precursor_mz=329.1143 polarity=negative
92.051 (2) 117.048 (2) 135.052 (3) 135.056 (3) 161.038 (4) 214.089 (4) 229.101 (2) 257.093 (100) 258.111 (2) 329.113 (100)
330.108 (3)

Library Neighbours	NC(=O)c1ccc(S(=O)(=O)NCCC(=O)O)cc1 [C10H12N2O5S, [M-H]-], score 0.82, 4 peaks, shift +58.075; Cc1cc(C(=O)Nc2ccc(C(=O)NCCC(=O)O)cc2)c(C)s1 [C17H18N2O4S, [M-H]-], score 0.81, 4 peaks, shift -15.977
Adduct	[M-H]-
Neutral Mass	330.1216
Formula	C17H18N2O5
Precursor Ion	C17H17N2O5-
Fragments	257.093 C14H13N2O3-, 214.089 C13H12NO2-, 135.056 C7H7N2O-
Smiles	Cc1cc(C)c(C(=O)Nc2ccc(C(=O)NCCC(=O)O)cc2)o1
Instrument	Bruker timsTOF Pro 2
Collision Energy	20/40/60 eV combined
Ccs	203.2
